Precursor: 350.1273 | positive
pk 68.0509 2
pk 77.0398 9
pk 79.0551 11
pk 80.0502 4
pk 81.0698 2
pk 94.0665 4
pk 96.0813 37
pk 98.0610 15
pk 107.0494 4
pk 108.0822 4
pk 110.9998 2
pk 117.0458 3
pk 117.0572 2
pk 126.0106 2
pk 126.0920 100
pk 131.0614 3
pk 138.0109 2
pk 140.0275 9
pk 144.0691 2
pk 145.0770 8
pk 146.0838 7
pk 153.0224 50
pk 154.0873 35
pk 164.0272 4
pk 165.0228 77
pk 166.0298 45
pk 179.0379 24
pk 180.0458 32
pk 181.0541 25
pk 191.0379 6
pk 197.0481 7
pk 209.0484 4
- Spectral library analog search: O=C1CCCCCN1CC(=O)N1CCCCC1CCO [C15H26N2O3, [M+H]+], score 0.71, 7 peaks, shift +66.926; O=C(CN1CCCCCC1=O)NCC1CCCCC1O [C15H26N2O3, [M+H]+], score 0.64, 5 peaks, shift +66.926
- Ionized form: [M+H]+
- Mass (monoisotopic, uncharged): 349.1193
- Formula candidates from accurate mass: C17H20ClN3O3 (+2.0 ppm), C13H24N3O4PS (-7.1 ppm), C13H21F5NO2P (-8.5 ppm); 81 CHNOPSFCl formulas within 10 ppm
- Based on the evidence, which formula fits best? C17H20ClN3O3
- What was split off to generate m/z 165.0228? C9H15NO3
- Indicative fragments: 77.0398 = phenyl
- What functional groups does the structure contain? carboxylic acid; alcohol; tertiary amine; benzene ring; pyrrolidine; imidazole; aryl chloride
- Any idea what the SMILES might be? O=C(O)C1C2CCC2CN1Cc1nc2cc(Cl)ccc2n1CCO
- MS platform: Bruker timsTOF Pro 2
- Energy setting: 60 eV
- Collision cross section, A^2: 180.3
